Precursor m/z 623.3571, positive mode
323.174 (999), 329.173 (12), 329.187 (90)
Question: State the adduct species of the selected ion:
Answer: [2M+Na]+
Question: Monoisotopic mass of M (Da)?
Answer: 300.1838
Question: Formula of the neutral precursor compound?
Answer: C18H24N2O2
Question: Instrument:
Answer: Bruker timsTOF Pro 2
Question: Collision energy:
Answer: 20 eV
Question: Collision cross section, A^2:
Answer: 244.6
